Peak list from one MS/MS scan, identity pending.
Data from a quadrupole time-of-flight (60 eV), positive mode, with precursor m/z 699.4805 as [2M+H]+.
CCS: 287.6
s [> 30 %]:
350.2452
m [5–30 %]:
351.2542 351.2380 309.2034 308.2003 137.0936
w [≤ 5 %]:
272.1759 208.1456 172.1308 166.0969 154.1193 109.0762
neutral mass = 349.2365
precursor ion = C38H63N6O6+
fragments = 208.1456 C11H18N3O+; 109.0762 C6H9N2+
formula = C19H31N3O3
groups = amide, alcohol, piperidine, pyrazole
smiles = Cc1nn(C(C)C)c(C)c1CC(=O)N1CCC2(CC1)CC(O)CCO2
